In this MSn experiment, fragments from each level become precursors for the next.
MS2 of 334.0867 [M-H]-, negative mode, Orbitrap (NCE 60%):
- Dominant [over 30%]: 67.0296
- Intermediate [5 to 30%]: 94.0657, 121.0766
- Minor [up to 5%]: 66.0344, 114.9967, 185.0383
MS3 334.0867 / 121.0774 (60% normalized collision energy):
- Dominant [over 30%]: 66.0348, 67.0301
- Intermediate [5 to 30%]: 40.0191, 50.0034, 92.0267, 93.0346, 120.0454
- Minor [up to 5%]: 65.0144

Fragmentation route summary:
C15H16N3O4S-, minus C8H7NO4S gives C7H9N2-
Formula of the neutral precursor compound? C15H17N3O4S. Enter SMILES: CN(c1ccc(C(=O)O)cc1)S(=O)(=O)c1ccnn1C1CCC1.
